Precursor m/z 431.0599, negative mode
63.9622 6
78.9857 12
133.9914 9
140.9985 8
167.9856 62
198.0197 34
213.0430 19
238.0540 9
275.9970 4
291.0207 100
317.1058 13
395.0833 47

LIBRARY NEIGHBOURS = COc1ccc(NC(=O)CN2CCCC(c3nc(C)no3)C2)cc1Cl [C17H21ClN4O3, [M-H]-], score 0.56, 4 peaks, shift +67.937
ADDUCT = [M+Cl]-
FORMULA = C18H21ClN2O4S
NEUTRAL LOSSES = ClH (hydrogen chloride) to 395.0833
RDBE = 9
SMILES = COc1ccc(NC(=O)CN(CCc2ccccc2)S(C)(=O)=O)cc1Cl
NAME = N-(3-chloro-4-methoxyphenyl)-2-[(methylsulfonyl)(2-phenylethyl)amino]acetamide
INSTRUMENT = Orbitrap ID-X, MSn scans merged into one pseudo-MS2
COLLISION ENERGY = stepped or merged NCE 15/20/40/60
